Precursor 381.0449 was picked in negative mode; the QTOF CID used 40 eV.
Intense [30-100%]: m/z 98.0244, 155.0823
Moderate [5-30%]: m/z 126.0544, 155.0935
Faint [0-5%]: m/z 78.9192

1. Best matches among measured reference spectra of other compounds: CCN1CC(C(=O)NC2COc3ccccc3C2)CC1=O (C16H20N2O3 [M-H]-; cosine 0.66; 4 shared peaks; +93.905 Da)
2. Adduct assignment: [M-H]-
3. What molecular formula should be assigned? C16H19BrN2O4
4. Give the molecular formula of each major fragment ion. 155.0823 C7H11N2O2-; 126.0544 C6H8NO2-; 98.0244 C4H4NO2-
5. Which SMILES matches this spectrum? Brc1cccc(C(CC(=O)O)NC(=O)C2CC(=O)N(CC)C2)c1
